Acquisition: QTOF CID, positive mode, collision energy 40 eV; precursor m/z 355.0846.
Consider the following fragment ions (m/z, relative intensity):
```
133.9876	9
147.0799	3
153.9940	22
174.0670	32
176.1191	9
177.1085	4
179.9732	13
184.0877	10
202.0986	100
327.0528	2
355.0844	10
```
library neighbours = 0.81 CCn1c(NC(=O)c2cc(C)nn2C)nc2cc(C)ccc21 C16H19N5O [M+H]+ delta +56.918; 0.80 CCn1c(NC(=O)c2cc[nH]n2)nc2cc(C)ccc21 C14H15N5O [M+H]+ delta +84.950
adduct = [M+H]+
neutral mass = 354.0762
candidate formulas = C15H13F3N4OS (+3.1 ppm), C17H14N4O3S (-3.8 ppm), C13H17ClF2N2O5 (-5.9 ppm), C11H22Cl2F2N2O2S (+7.4 ppm), C15H21Cl2FO4 (-7.8 ppm); 129 CHNOPSFCl formulas within 10 ppm
formula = C15H13F3N4OS
smiles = CCn1c(NC(=O)c2csc(C(F)(F)F)n2)nc2cc(C)ccc21
